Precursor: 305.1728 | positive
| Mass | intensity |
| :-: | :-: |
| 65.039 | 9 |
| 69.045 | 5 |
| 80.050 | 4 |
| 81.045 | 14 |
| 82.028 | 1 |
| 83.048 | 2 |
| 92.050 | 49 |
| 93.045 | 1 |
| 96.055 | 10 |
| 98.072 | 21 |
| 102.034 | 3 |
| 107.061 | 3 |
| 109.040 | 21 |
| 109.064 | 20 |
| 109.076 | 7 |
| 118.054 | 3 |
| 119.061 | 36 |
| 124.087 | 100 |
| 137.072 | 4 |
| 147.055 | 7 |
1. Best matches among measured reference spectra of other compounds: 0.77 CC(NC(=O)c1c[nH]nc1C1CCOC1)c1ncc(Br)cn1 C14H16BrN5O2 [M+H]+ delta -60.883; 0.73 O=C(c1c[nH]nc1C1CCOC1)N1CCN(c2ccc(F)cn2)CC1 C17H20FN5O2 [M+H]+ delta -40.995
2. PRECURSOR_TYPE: [M+H]+
3. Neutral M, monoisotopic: 304.1648
4. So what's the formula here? C14H20N6O2
5. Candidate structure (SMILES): CCc1nc(C(C)NC(=O)c2c[nH]nc2C2CCOC2)n[nH]1
6. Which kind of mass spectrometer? Bruker timsTOF Pro 2
7. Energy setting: 60 eV
8. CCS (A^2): 171.6
